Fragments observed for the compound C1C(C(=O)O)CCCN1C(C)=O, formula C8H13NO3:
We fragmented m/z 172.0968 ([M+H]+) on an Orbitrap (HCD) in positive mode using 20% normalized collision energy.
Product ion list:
Strong [above 30% of base peak]	112.075 [C6H10NO+] 126.091 [C7H12NO+] 154.086 [C8H12NO2+] 172.096 [C8H14NO3+]
Medium [5-30%]	84.080 [C5H10N+] 130.086 [C6H12NO2+]
